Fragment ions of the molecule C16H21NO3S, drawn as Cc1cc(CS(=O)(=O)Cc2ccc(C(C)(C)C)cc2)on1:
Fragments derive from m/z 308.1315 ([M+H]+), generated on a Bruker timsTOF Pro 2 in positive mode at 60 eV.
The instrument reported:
large (above 30% of base peak): 117.0707 [C9H9+]	132.0941 [C10H12+]. medium (5-30%): 91.0549 [C7H7+]	104.0626	105.0704	115.0551 [C9H7+]	119.0861 [C9H11+]	131.0864 [C10H11+].
CCS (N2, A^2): 176.4
